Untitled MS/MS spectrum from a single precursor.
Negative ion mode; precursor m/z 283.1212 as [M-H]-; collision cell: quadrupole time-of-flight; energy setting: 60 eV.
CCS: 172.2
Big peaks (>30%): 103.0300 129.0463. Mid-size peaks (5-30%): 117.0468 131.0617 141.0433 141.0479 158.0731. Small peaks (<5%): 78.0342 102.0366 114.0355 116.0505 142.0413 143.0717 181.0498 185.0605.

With [M-H]- as the ion type, we get M = 283.1212 + 1.0073 = 284.1285.
There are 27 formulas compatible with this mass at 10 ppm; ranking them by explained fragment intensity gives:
C15H16N4O2 +4.0 ppm, 99%
C12H17FN4O3 0.0 ppm, 97%
C13H21N2O3P -1.8 ppm, 96%
C8H13FN10O +9.5 ppm, 94%
Tied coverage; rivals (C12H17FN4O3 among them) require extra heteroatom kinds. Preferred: C15H16N4O2, +4.0 ppm, RDBE 10.
Sub-formulas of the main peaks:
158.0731 C9H8N3-, loss of C6H7NO2
141.0479 C9H5N2-, loss of C6H10N2O2
131.0617 C8H7N2-, loss of C7H8N2O2
129.0463 C8H5N2-, loss of C7H10N2O2
117.0468 C7H5N2-, loss of C8H10N2O2
114.0355 C8H4N-, loss of C7H11N3O2
103.0300 C6H3N2-, loss of C9H12N2O2
Which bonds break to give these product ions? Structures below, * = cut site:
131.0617 *c1ccc2cnccc2n1
129.0463 *c1ccc2cnccc2n1
Solution: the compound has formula C15H16N4O2 and SMILES c1cc2nc(C(=O)NCC(=O)NCC3CC3)ccc2cn1.
